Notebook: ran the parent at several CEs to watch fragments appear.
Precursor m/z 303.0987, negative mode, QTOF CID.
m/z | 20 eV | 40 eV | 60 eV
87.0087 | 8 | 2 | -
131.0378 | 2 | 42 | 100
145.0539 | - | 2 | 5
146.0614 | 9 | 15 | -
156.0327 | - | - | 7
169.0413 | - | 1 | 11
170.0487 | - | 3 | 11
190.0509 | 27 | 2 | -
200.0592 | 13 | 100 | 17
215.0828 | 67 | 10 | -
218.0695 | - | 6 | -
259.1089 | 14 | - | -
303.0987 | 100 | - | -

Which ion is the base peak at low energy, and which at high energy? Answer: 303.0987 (C15H15N2O5-) and 131.0378 (C8H5NO-), respectively.
1. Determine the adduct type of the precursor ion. [M-H]-
2. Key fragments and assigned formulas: 259.1089 C14H15N2O3-; 215.0828 C12H11N2O2-; 200.0592 C11H8N2O2-; 170.0487 C10H6N2O-; 169.0413 C10H5N2O-; 146.0614 C9H8NO-; 131.0378 C8H5NO-
3. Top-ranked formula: C15H16N2O5
4. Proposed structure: COc1ccc2[nH]c(C(=O)N3CCOC(C(=O)O)C3)cc2c1
